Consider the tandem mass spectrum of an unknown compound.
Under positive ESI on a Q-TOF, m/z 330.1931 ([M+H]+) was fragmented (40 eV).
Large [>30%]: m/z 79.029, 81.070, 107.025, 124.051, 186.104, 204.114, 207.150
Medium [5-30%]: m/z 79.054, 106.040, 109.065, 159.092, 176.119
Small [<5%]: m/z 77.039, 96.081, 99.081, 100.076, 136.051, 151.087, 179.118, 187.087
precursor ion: C17H24N5O2+
formula: C17H23N5O2
smiles: CC(C)(C)c1noc(C2(NC(=O)c3cnccn3)CCCCC2)n1
